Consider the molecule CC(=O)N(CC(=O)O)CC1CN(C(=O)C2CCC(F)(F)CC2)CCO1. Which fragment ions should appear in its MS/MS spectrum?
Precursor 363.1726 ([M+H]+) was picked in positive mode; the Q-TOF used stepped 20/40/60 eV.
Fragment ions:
[
79.0542: 0.19 C6H7+
99.0604: 0.78 C6H8F+
100.0757: 0.40 C5H10NO+
114.0551: 0.22 C5H8NO2+
175.1082: 0.50 C7H15N2O3+
217.1185: 0.28 C9H17N2O4+
275.1567: 0.26 C13H21F2N2O2+
301.1559: 0.48 C14H22FN2O4+
321.1621: 1.00 C14H23F2N2O4+
343.1667: 0.75 C16H24FN2O5+
345.1631: 0.19 C16H23F2N2O4+
363.1727: 0.90 C16H25F2N2O5+
]
Collision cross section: 182.5
